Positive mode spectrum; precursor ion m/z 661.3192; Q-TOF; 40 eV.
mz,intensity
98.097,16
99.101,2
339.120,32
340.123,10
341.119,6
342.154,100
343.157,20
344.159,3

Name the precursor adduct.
[2M+Na]+
Anyone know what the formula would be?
C15H21N5O3
Annotate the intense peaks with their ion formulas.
342.154 C15H21N5NaO3+
Enter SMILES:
COC1CC(c2nc(C)no2)N(C(=O)c2cc(C(C)C)[nH]n2)C1
